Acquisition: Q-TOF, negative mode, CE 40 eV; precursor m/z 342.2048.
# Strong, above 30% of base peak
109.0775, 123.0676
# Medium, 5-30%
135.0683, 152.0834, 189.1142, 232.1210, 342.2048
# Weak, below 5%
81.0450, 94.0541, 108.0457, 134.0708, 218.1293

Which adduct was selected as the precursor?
[M-H]-
What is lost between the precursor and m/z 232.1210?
C6H10N2
Elemental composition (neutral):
C17H25N7O
Q: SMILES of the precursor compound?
CNc1cc(N2CCCC2CNC(=O)c2cc(C(C)C)[nH]n2)ncn1
